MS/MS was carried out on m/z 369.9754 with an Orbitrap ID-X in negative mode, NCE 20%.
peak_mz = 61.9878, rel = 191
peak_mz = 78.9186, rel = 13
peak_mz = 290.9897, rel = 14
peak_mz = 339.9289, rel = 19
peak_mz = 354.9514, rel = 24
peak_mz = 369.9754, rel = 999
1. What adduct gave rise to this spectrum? [M-H]-
2. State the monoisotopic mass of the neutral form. 370.9827
3. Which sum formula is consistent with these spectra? C14H14BrNO4S
4. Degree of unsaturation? 8
5. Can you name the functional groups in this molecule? methoxy; aniline nitrogen; sulfonamide; benzene ring; aryl bromide
6. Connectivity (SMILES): COc1ccc(OC)c(S(=O)(=O)Nc2ccc(Br)cc2)c1
